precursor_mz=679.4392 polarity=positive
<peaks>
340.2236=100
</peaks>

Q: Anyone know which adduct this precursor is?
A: [2M+H]+
Q: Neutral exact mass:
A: 339.2158
Q: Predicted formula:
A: C17H29N3O4
Q: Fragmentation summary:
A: 340.2236 C17H30N3O4+
Q: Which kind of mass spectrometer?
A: Bruker timsTOF Pro 2
Q: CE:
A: 20 eV
Q: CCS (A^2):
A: 254.5
